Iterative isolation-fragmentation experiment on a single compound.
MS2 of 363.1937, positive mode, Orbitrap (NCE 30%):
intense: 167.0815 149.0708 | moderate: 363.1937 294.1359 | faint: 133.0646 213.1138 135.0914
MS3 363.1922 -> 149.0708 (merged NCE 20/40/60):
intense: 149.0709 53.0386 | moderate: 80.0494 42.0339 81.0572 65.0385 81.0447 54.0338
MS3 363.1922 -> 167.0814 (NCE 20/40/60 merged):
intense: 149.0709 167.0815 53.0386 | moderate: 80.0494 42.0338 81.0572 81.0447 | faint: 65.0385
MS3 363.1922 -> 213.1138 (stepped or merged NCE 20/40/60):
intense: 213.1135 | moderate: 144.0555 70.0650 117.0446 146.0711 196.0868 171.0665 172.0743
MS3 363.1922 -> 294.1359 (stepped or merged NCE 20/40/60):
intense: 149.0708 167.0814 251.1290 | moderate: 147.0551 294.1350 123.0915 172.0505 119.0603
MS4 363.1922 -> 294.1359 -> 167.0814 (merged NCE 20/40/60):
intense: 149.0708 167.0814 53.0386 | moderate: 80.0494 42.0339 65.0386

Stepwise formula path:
C20H23N6O+ -(C12H14N4)-> C8H9N2O+
C20H23N6O+ -(C8H10N2O)-> C12H13N4+
C20H23N6O+ -(C4H7N)-> C16H16N5O+
adduct	[M+H]+
formula	C20H22N6O
smiles	Cn1nc(C(=O)Nc2nc3ccccc3nc2N2CCCC2)cc1C1CC1
